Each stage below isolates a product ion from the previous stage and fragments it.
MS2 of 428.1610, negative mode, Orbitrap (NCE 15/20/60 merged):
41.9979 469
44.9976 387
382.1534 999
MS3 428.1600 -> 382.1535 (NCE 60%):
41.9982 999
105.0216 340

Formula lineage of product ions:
C25H22N3O4- -(CH2O2)-> C24H20N3O2-
Which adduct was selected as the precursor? [M+HCOO]-. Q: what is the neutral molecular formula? C24H21N3O2. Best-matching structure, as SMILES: O=C(NCCc1c[nH]c2ccccc12)c1cc2occc2n1Cc1ccccc1.
